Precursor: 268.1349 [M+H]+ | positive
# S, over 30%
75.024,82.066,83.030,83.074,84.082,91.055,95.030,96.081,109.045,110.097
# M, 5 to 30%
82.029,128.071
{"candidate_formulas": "C7H18FN7OS (-0.5 ppm), C14H18FNO3 (+2.1 ppm), C11H19F2NO4 (-2.2 ppm), C14H21NO2S (-6.3 ppm); 16 CHNOPSFCl formulas within 10 ppm", "formula": "C14H18FNO3", "diagnostic_ions": "109.045 = fluorobenzyl; 84.082 = tetrahydropyridinium (piperidine type)", "rdbe": "6", "smiles": "O=C(O)C1CCCN(CCOc2ccccc2F)C1", "instrument": "Bruker timsTOF Pro 2", "collision_energy": "60 eV", "ccs": "158.9"}
